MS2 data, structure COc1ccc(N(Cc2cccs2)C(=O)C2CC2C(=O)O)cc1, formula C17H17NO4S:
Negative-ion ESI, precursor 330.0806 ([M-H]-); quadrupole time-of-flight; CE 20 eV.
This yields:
Major, over 30%	286.0917; 330.0817
Moderate, 5 to 30%	82.9970; 190.0873; 218.0644; 271.0684
Minor, up to 5%	107.0387; 203.0417
